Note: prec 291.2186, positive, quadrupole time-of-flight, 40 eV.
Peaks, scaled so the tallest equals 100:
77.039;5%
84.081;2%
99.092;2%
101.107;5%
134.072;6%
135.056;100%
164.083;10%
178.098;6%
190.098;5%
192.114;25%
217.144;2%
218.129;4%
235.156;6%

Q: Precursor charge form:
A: [M+H]+
Q: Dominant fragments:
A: 192.114 C10H14N3O+; 164.083 C8H10N3O+; 135.056 C7H7N2O+
Q: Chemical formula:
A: C16H26N4O
Q: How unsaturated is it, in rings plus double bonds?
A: 6
Q: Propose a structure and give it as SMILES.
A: CC(C)(C)N1CCCN(C(=O)c2cc(C3CC3)[nH]n2)CC1
